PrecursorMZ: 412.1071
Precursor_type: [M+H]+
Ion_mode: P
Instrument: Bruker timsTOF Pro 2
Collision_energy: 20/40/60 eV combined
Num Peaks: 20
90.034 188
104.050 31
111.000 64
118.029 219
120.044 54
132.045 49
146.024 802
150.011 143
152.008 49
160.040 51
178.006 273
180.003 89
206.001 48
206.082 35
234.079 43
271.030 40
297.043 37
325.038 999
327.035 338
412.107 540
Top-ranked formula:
C21H18ClN3O4
Groups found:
amide, benzene ring, morpholine, aryl chloride
Which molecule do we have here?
3-(3-chlorophenyl)-N-[3-(morpholine-4-carbonyl)phenyl]-1,2-oxazole-5-carboxamide
Assigned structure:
O=C(Nc1cccc(C(=O)N2CCOCC2)c1)c1cc(-c2cccc(Cl)c2)no1
